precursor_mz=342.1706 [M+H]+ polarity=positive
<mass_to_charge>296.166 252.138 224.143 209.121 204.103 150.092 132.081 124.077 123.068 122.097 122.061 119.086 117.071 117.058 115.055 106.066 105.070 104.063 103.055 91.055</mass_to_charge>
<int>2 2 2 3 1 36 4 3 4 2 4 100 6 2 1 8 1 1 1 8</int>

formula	C20H23NO4
fragments	150.092 C9H12NO+, 119.086 C9H11+, 117.071 C9H9+, 106.066 C7H8N+, 91.055 C7H7+
groups	carboxylic acid, amide, benzene ring
smiles	Cc1ccc(C(C)C(=O)Nc2ccc(C)c(OC(C)C(=O)O)c2)cc1
instrument	Bruker timsTOF Pro 2
collision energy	40 eV
ccs	183.1
